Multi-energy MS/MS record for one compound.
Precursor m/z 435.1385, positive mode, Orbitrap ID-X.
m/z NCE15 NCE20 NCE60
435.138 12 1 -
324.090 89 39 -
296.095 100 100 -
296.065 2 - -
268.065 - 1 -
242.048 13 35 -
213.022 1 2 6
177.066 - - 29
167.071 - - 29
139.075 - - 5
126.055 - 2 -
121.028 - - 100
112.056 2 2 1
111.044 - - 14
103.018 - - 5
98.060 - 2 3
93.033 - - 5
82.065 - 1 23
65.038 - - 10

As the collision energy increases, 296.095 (C14H18NO4S+) gives way to 121.028 (C7H5O2+) as the dominant ion.
adduct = [M+H]+
fragments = 324.090 C15H18NO5S+; 296.095 C14H18NO4S+; 242.048 C10H12NO4S+; 121.028 C7H5O2+; 82.065 C5H8N+; 65.038 C5H5+
formula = C21H23FN2O5S
smiles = c1cc(NC(=O)C2CCN(S(=O)(=O)c3cccc(C(=O)OCC)c3)CC2)ccc1F
